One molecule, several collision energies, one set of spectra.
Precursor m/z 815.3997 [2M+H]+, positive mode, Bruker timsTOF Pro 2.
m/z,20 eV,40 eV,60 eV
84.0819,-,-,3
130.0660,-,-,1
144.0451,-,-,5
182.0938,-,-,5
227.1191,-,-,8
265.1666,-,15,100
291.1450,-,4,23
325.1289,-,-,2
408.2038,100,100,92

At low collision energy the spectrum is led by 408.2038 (C22H26N5O3+); at high energy, 265.1666 (C13H21N4O2+) takes over.
Q: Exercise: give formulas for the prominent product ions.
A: 408.2038 C22H26N5O3+; 291.1450 C14H19N4O3+; 265.1666 C13H21N4O2+
Q: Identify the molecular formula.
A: C22H25N5O3
Q: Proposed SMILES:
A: O=C(c1cc2ccccc2[nH]1)N1CCCC(n2ncc(N3CCC(O)C3)cc2=O)C1
Q: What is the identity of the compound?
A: 5-[(3S)-3-hydroxypyrrolidin-1-yl]-2-[1-(1H-indole-2-carbonyl)piperidin-3-yl]-2,3-dihydropyridazin-3-one
